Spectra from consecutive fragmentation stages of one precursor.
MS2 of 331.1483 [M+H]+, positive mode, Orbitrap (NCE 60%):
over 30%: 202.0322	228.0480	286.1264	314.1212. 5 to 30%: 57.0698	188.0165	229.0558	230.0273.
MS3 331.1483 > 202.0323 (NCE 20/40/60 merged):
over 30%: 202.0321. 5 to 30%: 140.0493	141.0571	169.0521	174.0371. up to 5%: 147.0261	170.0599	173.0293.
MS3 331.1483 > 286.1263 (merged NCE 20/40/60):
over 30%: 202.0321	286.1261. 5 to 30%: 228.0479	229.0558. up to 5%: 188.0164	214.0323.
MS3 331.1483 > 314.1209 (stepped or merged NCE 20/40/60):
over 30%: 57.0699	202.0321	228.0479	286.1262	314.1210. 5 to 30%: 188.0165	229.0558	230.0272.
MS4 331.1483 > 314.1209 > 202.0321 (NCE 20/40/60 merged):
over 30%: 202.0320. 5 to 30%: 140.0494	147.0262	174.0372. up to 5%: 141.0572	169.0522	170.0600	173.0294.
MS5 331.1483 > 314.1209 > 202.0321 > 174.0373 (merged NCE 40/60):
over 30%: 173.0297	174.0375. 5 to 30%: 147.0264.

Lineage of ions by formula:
C18H23N2O2S+ -(C7H15NO)-> C11H8NOS+
C18H23N2O2S+ -(CH3NO)-> C17H20NOS+
C18H23N2O2S+ -(H3N)-> C18H20NO2S+ -(C7H12O)-> C11H8NOS+ -(CO)-> C10H8NS+
FORMULA	C18H22N2O2S
SMILES	CC(C)(C)C1CCc2c(sc3c2C(=O)NC(c2ccco2)N3)C1
